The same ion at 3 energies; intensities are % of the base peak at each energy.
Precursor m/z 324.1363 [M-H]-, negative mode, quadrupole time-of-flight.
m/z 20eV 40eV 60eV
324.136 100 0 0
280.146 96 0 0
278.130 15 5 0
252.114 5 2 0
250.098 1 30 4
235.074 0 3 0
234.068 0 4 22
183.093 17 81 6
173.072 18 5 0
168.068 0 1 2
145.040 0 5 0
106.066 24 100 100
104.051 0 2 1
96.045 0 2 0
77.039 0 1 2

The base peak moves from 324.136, C18H18N3O3-, at the lowest energy to 106.066, C7H8N-, at the highest.
FRAGMENTS	280.146 C17H18N3O-; 278.130 C17H16N3O-; 250.098 C15H12N3O-; 234.068 C14H8N3O-; 183.093 C12H11N2-; 173.072 C10H9N2O-; 106.066 C7H8N-
FORMULA	C18H19N3O3
SMILES	CN(c1ccccc1)c1ccc(C(=O)N2CCCC2C(=O)O)cn1
